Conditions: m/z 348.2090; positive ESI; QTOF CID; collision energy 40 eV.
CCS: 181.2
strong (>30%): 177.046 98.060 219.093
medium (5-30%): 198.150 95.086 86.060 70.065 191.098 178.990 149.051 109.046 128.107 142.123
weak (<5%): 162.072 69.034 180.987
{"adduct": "[M+H]+", "neutral_mass": "347.2009", "formula": "C19H26FN3O2", "fragments": "219.093 C12H12FN2O+; 177.046 C9H6FN2O+; 98.060 C5H8NO+; 95.086 C7H11+; 86.060 C4H8NO+", "smiles": "Cc1ccc(-c2noc(CCCN3CCCC(CO)CC3)n2)cc1F"}
